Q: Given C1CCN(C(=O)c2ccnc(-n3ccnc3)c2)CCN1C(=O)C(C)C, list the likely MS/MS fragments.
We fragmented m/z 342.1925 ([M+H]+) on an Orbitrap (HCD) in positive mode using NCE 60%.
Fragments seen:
Major | 41.039 [C3H5+]	43.054 [C3H7+]	144.056 [C8H6N3+]	172.051 [C9H6N3O+]	272.151 [C14H18N5O+]
Moderate | 99.092 [C5H11N2+]	145.063 [C8H7N3+]	146.071 [C8H8N3+]	174.066 [C9H8N3O+]	201.077 [C10H9N4O+]	215.093 [C11H11N4O+]	229.108 [C12H13N4O+]
Minor | 56.049 [C3H6N+]	58.065 [C3H8N+]	117.045 [C7H5N2+]	162.066
